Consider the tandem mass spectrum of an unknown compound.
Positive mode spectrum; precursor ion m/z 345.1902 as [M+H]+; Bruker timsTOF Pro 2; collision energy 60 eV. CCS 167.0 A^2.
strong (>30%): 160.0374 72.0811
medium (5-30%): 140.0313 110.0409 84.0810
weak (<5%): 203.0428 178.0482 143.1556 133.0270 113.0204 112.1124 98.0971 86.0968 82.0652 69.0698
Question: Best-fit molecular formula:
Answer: C16H23F3N4O
Question: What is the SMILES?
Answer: C1(CN(C)CC)CCN(C(=O)NCc2cccc(C(F)(F)F)n2)C1
